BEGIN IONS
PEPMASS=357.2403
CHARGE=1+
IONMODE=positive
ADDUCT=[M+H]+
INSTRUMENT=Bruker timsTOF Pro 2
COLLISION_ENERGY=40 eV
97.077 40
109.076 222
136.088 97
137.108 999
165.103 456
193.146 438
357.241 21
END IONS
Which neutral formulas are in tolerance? C19H28N6O (+1.6 ppm), C14H28F4N6 (+5.2 ppm), C14H34FN4O3P (-6.3 ppm), C15H34ClFN4O2 (-6.8 ppm), C18H35F3OS (-8.6 ppm); 27 CHNOPSFCl formulas within 10 ppm
Anyone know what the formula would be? C19H28N6O
Assign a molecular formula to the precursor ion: C19H29N6O+
Enter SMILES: CCn1nc(C)c(CC(=O)Nc2ccc(N3CCN(C)CC3)cn2)c1C
